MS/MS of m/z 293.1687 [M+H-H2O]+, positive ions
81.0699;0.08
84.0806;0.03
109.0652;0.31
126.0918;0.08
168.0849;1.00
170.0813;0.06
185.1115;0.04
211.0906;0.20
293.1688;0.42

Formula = C16H26N2O2S
Smiles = CC(NC(=O)CC(C)(O)C1CC1)c1nc(C(C)(C)C)cs1
Instrument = Bruker timsTOF Pro 2
Collision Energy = 20 eV
Ccs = 170.7
